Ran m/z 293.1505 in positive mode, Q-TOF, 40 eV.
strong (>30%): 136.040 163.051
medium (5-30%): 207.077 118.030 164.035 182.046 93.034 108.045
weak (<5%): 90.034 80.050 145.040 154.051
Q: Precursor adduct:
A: [M+H]+
Q: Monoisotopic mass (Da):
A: 292.1423
Q: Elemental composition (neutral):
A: C15H20N2O4
Q: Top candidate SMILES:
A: Cc1nc(C(=O)NCCOC2CCCC2)ccc1C(=O)O
Q: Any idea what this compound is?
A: 6-{[2-(cyclopentyloxy)ethyl]carbamoyl}-2-methylpyridine-3-carboxylic acid
